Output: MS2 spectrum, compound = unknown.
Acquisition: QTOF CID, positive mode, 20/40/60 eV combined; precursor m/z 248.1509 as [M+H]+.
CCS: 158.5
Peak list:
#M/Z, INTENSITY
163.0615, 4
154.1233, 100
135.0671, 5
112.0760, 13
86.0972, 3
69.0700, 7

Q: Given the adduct [M+H]+, what is the neutral mass? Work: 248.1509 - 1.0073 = 247.1436 Da.
How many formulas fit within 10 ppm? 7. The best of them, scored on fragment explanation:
C12H17N5O +1.3 ppm, 100%
C10H22N3O2P -5.4 ppm, 100%
C11H22ClN3O -6.1 ppm, 100%
C11H21NO5 +6.7 ppm, 97%
Equal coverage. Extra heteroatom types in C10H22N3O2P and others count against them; C12H17N5O stands (+1.3 ppm, RDBE 7).
Top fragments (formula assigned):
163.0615 C7H7N4O+, loss of piperidine (C5H11N)
154.1233 C9H16NO+, loss of C3H2N4
135.0671 C6H7N4+, loss of C6H11NO
112.0760 C6H10NO+, loss of C6H8N4
86.0972 C5H12N+, loss of C7H6N4O
69.0700 C5H9+, loss of C7H9N5O
Best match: n1(CCCC(=O)N2CCCCC2)cnc(C#N)n1 [C12H17N5O]
